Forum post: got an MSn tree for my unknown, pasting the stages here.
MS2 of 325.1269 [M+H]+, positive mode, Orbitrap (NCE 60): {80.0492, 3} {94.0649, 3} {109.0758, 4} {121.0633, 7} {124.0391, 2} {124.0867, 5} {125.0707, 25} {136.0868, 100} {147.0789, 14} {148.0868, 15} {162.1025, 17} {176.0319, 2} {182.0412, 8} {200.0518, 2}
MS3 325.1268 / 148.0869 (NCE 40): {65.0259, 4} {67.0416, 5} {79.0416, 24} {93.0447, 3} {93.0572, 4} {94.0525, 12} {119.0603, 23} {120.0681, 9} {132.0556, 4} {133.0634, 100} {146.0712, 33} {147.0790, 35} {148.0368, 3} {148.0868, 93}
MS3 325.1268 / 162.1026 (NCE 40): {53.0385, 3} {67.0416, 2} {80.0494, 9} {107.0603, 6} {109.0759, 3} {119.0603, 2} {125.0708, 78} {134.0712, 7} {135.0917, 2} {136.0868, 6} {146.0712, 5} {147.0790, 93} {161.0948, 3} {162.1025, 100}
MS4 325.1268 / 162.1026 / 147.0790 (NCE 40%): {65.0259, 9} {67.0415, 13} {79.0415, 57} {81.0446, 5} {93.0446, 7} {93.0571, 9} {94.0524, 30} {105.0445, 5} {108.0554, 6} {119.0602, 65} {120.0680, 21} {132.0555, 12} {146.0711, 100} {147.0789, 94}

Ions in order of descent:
C15H16F3N4O+, minus C7H6F3NO gives C8H10N3+
C15H16F3N4O+, minus C6H4F3NO gives C9H12N3+, minus CH3 gives C8H9N3+
- Elemental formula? C15H15F3N4O
- Which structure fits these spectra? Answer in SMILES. C(C)c1cnc(N2CC(Oc3ccnc(C(F)(F)F)c3)C2)nc1
- What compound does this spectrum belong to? 5-ethyl-2-(3-{[2-(trifluoromethyl)pyridin-4-yl]oxy}azetidin-1-yl)pyrimidine
